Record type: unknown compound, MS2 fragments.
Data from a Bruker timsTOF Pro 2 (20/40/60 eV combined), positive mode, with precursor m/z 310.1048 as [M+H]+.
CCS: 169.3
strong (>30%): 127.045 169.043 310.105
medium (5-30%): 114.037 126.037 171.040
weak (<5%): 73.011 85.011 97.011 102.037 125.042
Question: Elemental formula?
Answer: C14H19N3OS2
Question: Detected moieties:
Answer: urea; thiophene; thiazole
Question: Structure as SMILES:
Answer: Cc1nc(C)c(CNC(=O)NC(C)Cc2ccsc2)s1
